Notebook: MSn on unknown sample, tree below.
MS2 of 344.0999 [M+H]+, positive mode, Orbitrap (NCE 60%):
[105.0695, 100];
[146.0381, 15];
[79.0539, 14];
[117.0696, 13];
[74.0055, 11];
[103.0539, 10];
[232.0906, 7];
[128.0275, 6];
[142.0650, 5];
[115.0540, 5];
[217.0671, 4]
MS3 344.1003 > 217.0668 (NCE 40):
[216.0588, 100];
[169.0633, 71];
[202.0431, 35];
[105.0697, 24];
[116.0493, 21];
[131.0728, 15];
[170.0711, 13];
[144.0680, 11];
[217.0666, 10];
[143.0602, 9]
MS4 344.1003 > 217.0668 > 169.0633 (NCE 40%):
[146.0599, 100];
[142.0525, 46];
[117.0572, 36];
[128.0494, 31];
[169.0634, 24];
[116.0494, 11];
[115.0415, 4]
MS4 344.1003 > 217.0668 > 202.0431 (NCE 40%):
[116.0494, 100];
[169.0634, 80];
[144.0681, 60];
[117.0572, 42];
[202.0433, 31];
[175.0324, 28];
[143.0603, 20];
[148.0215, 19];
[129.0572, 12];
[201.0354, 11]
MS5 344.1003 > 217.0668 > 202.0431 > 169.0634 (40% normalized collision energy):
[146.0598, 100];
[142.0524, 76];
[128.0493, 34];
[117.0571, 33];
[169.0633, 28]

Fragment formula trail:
C16H18N5S2+ -(C5H7N2S)-> C11H11N3S+ -(CH4S)-> C10H7N3+
C16H18N5S2+ -(C5H7N2S)-> C11H11N3S+ -(CH3)-> C10H8N3S+ -(HS)-> C10H7N3+
1. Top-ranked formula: C16H17N5S2
2. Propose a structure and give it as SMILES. CSc1nnc(CSc2ncccn2)n1CCc1ccccc1
